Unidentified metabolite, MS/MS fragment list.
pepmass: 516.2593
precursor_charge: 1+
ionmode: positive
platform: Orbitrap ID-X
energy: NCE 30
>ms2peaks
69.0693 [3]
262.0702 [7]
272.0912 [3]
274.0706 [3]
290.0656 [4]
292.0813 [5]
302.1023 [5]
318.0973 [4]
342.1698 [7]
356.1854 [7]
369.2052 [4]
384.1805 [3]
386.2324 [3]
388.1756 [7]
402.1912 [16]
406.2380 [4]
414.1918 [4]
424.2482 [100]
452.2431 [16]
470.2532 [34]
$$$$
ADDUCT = [M+H]+
FORMULA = C28H37NO8
SMILES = CC(C)=CCCC(C)=CCCC1(C)Oc2c(c(O)cc3c2CN(C(CCC(=O)O)C(=O)O)C3=O)CC1O
